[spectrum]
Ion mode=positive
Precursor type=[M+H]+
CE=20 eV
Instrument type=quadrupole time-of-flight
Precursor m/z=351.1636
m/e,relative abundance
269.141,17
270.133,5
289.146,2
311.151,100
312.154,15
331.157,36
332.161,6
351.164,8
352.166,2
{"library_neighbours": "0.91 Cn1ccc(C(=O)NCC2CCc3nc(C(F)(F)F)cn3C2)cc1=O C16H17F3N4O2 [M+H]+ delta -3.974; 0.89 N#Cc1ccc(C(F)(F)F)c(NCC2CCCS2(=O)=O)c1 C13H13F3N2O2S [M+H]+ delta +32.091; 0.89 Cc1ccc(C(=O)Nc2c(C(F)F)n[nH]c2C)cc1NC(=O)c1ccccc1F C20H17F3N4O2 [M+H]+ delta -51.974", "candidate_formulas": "C17H20F2N4O2 (+2.5 ppm), C13H27N4O3PS (+6.2 ppm), C23H18N4 (+9.1 ppm); 57 CHNOPSFCl formulas within 10 ppm", "formula": "C17H20F2N4O2", "smiles": "CC(=O)Nc1cccc(NC(=O)c2nn(CC(C)C)cc2C(F)F)c1"}
